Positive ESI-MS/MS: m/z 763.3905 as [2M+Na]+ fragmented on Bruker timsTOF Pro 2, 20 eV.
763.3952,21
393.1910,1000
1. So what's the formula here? C20H26N4O3
